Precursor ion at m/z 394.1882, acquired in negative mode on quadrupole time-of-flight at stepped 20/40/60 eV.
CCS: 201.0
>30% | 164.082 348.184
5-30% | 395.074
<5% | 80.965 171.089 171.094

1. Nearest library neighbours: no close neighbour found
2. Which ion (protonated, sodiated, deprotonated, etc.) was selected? [M+HCOO]-
3. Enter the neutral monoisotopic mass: 349.1903
4. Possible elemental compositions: C20H23N5O (-0.8 ppm), C9H25F2N7O5 (+4.2 ppm), C16H31NO5S (-6.6 ppm); 27 CHNOPSFCl formulas within 10 ppm
5. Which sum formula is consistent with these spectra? C20H23N5O
6. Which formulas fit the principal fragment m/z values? 348.184 C20H22N5O-, 171.094 C11H11N2-, 164.082 C8H10N3O-
7. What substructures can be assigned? amide, benzene ring, pyridine, pyrrolidine, pyrazole
8. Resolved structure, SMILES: CCc1ccc2nccc(N3CC(C(N)=O)C(c4cnn(C)c4)C3)c2c1
